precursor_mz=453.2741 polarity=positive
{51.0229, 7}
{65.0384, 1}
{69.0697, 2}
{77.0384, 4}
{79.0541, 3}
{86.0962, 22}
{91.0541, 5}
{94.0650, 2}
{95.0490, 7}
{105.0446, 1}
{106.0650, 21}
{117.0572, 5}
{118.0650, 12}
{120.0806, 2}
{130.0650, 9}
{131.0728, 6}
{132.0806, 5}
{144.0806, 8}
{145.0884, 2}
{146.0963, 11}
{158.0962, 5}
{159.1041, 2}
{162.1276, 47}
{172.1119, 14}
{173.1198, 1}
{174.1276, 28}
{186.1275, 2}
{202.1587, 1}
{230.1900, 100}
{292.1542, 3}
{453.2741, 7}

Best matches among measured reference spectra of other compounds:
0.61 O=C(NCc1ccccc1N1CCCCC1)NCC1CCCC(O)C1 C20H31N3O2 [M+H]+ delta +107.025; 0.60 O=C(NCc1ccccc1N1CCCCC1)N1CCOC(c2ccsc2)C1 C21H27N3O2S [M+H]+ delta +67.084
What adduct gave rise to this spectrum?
[M+H]+
Which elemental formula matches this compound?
C27H36N2O4
Proposed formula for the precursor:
C27H37N2O4+
m/z 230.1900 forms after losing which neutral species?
C11H13NO4
What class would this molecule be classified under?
Phenylpiperidines
Biosynthetic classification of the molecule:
Terpenoids > Diterpenoids
Structure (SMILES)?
CCOc1cc(CC(=O)NC(CC(C)C)c2ccccc2N2CCCCC2)ccc1C(=O)O
Known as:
Repaglinide
Detected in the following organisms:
Salvia regla
MS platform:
Orbitrap ID-X, MSn scans merged into one pseudo-MS2
CE:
merged NCE 20/30/40/60
